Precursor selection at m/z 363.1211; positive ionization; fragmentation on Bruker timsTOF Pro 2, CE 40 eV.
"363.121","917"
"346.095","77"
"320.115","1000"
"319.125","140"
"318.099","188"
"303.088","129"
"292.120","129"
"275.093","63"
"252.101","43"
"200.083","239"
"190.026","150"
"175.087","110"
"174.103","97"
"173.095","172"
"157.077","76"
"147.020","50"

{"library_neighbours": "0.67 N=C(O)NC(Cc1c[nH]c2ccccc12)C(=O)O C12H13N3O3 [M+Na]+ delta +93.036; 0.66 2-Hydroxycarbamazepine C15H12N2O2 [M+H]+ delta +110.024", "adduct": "[M+H]+", "formula": "C18H14N6O3", "smiles": "Cn1ccnc1-c1cccc(NC(=O)c2cnc3[nH]c(=O)[nH]c(=O)c3c2)c1"}
